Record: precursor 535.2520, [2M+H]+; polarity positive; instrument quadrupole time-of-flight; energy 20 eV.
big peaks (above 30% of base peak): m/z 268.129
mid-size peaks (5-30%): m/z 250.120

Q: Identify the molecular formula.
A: C12H17N3O4
Q: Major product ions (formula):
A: 268.129 C12H18N3O4+; 250.120 C12H16N3O3+
Q: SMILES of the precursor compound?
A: C1CC(CNC(=O)c2cc(C)[nH]n2)(C(=O)O)CCO1
